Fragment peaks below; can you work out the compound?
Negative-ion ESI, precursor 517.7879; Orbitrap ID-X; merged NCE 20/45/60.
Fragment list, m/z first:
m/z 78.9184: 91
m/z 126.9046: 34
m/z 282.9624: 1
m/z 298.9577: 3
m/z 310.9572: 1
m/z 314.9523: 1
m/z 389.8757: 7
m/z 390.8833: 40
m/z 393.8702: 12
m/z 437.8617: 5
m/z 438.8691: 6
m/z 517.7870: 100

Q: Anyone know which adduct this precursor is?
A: [M-H]-
Q: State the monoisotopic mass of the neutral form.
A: 518.7967
Q: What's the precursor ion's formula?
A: C15H7Br2INO2-
Q: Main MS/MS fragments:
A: 393.8702 C14H6BrIN-, 390.8833 C15H7Br2NO2-, 389.8757 C15H6Br2NO2-, 126.9046 I-, 78.9184 Br-
Q: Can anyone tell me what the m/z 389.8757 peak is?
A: C15H6Br2NO2-
Q: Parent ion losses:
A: I (an iodine radical) to 390.8833, HI (hydrogen iodide) to 389.8757
Q: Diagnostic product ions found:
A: 126.9046 = iodide; 78.9184 = bromide
Q: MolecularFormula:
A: C15H8Br2INO2
Q: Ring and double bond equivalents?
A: 11
Q: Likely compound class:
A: Indolines
Q: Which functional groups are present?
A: lactam, phenol, benzene ring, aryl bromide
Q: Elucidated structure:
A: O=C1Nc2ccc(I)cc2C1=Cc1cc(Br)c(O)c(Br)c1
